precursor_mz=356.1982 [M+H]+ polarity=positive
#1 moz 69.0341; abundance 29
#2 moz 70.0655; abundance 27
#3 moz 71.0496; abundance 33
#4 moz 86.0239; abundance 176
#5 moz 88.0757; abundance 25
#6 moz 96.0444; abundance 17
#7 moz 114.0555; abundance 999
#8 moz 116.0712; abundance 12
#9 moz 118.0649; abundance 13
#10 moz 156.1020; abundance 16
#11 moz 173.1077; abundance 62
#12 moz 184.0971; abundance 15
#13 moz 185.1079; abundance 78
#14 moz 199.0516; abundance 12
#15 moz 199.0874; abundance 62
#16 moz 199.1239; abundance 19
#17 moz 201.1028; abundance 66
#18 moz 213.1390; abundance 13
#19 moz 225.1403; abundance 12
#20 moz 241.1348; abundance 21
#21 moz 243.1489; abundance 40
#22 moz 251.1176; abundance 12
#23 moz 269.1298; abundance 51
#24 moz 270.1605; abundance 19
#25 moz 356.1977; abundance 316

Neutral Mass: 355.1896
Formula: C20H25N3O3
Precursor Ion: C20H26N3O3+
Diagnostic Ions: 70.0655 = pyrrolinium (proline/pyrrolidine immonium)
Groups: amide, alcohol, benzene ring, pyrrolidine, pyrazole
Smiles: Cc1nn(-c2ccccc2)c(C)c1C1OCCC1C(=O)N1CCC(O)C1
Instrument: Bruker timsTOF Pro 2
Collision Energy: 40 eV
Ccs: 188.3
